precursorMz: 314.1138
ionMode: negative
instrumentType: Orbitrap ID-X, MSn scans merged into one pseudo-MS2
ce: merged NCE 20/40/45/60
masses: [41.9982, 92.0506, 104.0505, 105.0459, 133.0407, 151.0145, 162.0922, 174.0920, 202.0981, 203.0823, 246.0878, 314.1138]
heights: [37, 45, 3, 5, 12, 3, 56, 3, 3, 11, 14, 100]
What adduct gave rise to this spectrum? [M-H]-. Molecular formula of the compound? C16H17N3O4. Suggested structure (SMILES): CCCC(=O)Nc1ccc(C(=O)NNC(=O)c2ccco2)cc1.
